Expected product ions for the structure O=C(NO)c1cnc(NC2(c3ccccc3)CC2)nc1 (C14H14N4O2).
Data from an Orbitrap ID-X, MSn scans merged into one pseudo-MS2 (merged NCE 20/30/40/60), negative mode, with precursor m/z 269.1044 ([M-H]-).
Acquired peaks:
41.998; 7 = CNO- / 57.993; 65 = CNO2- / 108.044; 7 = C4H4N4- / 152.034; 3 = C5H4N4O2- / 157.077; 4 / 269.103; 100 = C14H13N4O2-
